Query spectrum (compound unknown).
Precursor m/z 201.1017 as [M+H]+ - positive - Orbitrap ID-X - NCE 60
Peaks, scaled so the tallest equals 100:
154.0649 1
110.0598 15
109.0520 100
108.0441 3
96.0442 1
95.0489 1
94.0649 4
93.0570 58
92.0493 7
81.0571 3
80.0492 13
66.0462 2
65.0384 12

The [M+H]+ assignment implies a neutral mass of 201.1017 - 1.0073 = 200.0944 Da.
Within 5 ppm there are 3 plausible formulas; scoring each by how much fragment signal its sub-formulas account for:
C12H12N2O -2.7 ppm, 100%
C7H12F4N2 +3.8 ppm, 0%
C4H14ClFN6 -4.1 ppm, 92%
Only C12H12N2O explains m/z 110.0598, assigning it to C6H8NO+; C4H14ClFN6 does not.
Best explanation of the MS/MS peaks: C12H12N2O (-2.7 ppm, RDBE 8).
What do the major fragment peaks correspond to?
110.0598 C6H8NO+, loss of C6H5N
109.0520 C6H7NO+, loss of C6H6N
94.0649 C6H8N+, loss of C6H5NO
93.0570 C6H7N+, loss of C6H6NO
92.0493 C6H6N+, loss of C6H7NO
81.0571 C5H7N+, loss of C7H6NO
80.0492 C5H6N+, loss of C7H7NO
65.0384 C5H5+, loss of C7H8N2O
Suggested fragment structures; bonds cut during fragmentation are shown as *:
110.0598 *Nc1ccccc1O
109.0520 *Nc1ccccc1O
94.0649 *Cc1ccccn1
93.0570 *Cc1ccccn1
Verdict: Oc1ccccc1NCc1ccccn1 (formula C12H12N2O).
